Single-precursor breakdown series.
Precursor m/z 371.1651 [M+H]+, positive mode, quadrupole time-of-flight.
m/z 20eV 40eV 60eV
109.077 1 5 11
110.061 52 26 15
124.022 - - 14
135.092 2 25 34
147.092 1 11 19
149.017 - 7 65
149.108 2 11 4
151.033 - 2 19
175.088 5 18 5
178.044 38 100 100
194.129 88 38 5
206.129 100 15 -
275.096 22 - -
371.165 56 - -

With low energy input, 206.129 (C11H16N3O+) is the prominent product ion; with high energy input, 178.044 (C8H8N3S+) is.
Fragments: 275.096 C13H15N4OS+, 206.129 C11H16N3O+, 194.129 C10H16N3O+, 178.044 C8H8N3S+, 175.088 C10H11N2O+, 151.033 C7H7N2S+, 149.108 C9H13N2+, 149.017 C7H5N2S+
Formula: C18H22N6OS
Smiles: Cc1cc2c(NCC3CC(=O)N(C)C3c3cnn(C)c3C)ncnc2s1
